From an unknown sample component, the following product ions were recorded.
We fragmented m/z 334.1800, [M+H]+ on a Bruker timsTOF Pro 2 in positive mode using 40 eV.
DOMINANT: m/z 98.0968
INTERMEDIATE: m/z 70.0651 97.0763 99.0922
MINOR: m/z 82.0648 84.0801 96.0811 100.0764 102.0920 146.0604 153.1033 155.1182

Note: [M+H]+ assumed; M = 334.1800 - 1.0073 = 333.1727 Da.
formula_candidates=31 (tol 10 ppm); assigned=C17H24ClN5; error=+2.1 ppm; rdbe=8
Breaking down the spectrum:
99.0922 C5H11N2+, loss of C12H14ClN3
98.0968 C6H12N+, loss of C11H13ClN4
97.0763 C5H9N2+, loss of C12H16ClN3
70.0651 C4H8N+, loss of C13H17ClN4
The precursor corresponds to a C17H24ClN5 species with structure Cc1c(Cl)cnc(N2CCN(C3CCCN(C)C3)CC2)c1C#N.
